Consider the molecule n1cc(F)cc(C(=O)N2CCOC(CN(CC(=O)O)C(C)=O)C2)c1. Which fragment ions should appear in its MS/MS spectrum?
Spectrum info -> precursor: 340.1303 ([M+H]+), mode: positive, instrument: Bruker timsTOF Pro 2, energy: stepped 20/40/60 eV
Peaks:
strong (>30%): 298.121 [C13H17FN3O4+]
medium (5-30%): 96.025 [C5H3FN+] 114.055 [C5H8NO2+] 124.020 [C6H3FNO+] 167.062 [C8H8FN2O+] 168.046 [C8H7FNO2+] 209.073 [C10H10FN2O2+] 223.089 [C11H12FN2O2+] 252.115 [C12H15FN3O2+] 340.131 [C15H19FN3O5+]
weak (<5%): 112.076 [C6H10NO+] 322.120 [C15H17FN3O4+]
Ion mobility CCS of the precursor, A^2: 171.5
